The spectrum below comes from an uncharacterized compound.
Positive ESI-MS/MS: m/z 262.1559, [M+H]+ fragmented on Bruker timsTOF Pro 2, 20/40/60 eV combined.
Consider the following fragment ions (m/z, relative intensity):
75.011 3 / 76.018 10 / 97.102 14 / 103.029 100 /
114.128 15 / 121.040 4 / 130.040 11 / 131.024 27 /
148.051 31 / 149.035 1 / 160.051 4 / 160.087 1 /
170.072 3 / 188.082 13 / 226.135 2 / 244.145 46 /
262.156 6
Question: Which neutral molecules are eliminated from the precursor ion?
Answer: H2O (water) to 244.145
Question: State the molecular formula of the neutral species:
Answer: C14H19N3O2
Question: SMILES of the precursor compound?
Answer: CC(C)(C)CC(CO)NC(=O)c1ccc(C#N)cn1
